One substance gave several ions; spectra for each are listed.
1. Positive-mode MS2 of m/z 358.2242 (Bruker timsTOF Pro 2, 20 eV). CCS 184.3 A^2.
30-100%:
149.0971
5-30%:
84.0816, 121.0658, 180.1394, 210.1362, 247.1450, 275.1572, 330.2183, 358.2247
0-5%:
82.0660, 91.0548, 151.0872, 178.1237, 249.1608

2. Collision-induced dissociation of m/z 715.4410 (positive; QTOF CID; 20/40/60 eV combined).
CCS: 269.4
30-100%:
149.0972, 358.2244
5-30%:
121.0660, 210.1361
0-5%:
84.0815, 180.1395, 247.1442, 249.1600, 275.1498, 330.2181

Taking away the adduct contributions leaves 357.2169 from 358.2242 as [M+H]+; 357.2169 from 715.4410 as [2M+H]+.
formula	C19H27N5O2
fragments	from the [2M+H]+ precursor, 358.2244 C19H28N5O2+, 210.1361 C9H16N5O+, 180.1395 C11H18NO+, 149.0972 C10H13O+, 121.0660 C8H9O+
smiles	COc1ccccc1CC(C)N(C)C(=O)c1cn(C2CCNCC2)nn1
